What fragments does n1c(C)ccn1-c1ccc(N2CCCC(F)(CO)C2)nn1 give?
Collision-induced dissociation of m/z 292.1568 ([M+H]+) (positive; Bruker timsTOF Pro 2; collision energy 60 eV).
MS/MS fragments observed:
mz: 214.1094 | h: 96; mz: 173.0830 | h: 28; mz: 160.0855 | h: 36 | id: C9H10N3+; mz: 146.0720 | h: 57; mz: 144.0567 | h: 31; mz: 132.0685 | h: 22; mz: 132.0563 | h: 100; mz: 131.0606 | h: 34 | id: C8H7N2+; mz: 120.0593 | h: 40; mz: 119.0608 | h: 60 | id: C7H7N2+; mz: 118.0525 | h: 27; mz: 108.0554 | h: 30 | id: C5H6N3+; mz: 105.0448 | h: 55 | id: C6H5N2+; mz: 93.0448 | h: 30; mz: 83.0606 | h: 28 | id: C4H7N2+; mz: 81.0449 | h: 23 | id: C4H5N2+; mz: 79.0293 | h: 59 | id: C4H3N2+; mz: 78.0339 | h: 23 | id: C5H4N+; mz: 77.0388 | h: 36.
Ion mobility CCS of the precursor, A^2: 166.7
